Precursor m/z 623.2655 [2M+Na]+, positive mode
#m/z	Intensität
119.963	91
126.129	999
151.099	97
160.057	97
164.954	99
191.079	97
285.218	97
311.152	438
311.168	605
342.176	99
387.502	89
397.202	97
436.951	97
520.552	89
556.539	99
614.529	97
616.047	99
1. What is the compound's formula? C16H17FN4O
2. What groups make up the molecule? amide; aniline nitrogen; benzene ring; piperidine; aryl fluoride
3. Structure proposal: O=C(NC1CCCN(c2cccc(F)c2)C1)c1cnccn1
4. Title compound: N-[1-(3-fluorophenyl)piperidin-3-yl]pyrazine-2-carboxamide
5. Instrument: Bruker timsTOF Pro 2
6. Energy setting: 20/40/60 eV combined
7. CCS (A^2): 288.9
